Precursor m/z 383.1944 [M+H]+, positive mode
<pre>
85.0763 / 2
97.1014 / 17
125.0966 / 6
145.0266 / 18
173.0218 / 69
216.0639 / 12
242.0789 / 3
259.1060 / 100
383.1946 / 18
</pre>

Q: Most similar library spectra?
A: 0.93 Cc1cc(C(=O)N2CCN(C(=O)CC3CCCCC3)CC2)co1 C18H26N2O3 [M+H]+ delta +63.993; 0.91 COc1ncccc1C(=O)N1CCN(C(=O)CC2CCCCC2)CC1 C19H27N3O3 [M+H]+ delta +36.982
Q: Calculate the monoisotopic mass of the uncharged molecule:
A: 382.1868
Q: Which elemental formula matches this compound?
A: C20H25F3N2O2
Q: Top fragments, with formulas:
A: 259.1060 C12H14F3N2O+, 216.0639 C10H9F3NO+, 173.0218 C8H4F3O+, 145.0266 C7H4F3+, 97.1014 C7H13+
Q: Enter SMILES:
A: O=C(CC1CCCCC1)N1CCN(C(=O)c2cccc(C(F)(F)F)c2)CC1
Q: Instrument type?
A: Bruker timsTOF Pro 2
Q: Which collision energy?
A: 20/40/60 eV combined
Q: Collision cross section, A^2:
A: 196.7
